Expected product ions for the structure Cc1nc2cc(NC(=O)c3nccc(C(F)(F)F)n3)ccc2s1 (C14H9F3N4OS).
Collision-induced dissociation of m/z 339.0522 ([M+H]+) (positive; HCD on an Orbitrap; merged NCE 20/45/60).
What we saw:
s >30%	149.0319 [C5H4F3N2+], 191.0272 [C9H7N2OS+], 339.0519 [C14H10F3N4OS+]
m 5-30%	150.0007
w <5%	99.0351
